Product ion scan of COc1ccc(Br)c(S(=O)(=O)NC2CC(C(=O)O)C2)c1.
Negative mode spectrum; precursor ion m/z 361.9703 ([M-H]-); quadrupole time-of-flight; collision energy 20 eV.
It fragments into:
|Product m/z|Rel. Int.|label|
|:---|:---|:---|
|361.970|100|C12H13BrNO5S-|
|248.923|50|C7H6BrO3S-|
|263.934|24|C7H7BrNO3S-|
|317.981|19|C11H13BrNO3S-|
|142.881|12||
|78.919|7|Br-|
